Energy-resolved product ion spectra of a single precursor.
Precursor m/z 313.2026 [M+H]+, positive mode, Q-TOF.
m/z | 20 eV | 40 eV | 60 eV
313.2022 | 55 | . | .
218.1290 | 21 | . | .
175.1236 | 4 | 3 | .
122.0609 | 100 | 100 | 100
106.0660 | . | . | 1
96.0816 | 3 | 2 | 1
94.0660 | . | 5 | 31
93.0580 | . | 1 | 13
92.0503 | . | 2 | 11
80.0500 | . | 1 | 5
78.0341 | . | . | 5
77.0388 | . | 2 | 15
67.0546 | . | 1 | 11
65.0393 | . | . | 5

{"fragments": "218.1290 C12H16N3O+; 122.0609 C7H8NO+; 94.0660 C6H8N+; 93.0580 C6H7N+; 92.0503 C6H6N+; 77.0388 C6H5+; 67.0546 C5H7+", "formula": "C18H24N4O", "smiles": "Cc1ccn(C)c1C(=O)NC1CCN(Cc2ccncc2)CC1"}
